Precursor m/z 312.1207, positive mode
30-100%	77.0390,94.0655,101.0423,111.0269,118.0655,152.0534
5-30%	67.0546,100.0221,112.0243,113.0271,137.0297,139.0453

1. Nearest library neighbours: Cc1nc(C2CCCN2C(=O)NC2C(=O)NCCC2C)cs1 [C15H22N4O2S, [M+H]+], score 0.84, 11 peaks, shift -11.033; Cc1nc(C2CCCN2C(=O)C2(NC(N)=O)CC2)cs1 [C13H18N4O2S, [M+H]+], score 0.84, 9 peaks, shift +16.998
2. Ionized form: [M+H]+
3. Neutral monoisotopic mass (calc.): 311.1126
4. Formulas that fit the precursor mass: C14H21N3OS2 (+2.6 ppm), C6H17F4N7OS (-5.5 ppm), C8H18ClN7O4 (+8.2 ppm); 43 CHNOPSFCl formulas within 10 ppm
5. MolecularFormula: C14H21N3OS2
6. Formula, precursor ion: C14H22N3OS2+
7. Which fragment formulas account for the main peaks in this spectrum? 152.0534 C8H10NS+, 139.0453 C7H9NS+, 137.0297 C7H7NS+, 111.0269 C6H7S+, 101.0423 C5H9S+, 100.0221 C4H6NS+, 94.0655 C6H8N+, 67.0546 C5H7+
8. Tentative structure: Cc1nc(C2CCCN2C(=O)NCC2CCSC2)cs1
9. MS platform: Bruker timsTOF Pro 2
10. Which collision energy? 60 eV
11. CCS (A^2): 172.5
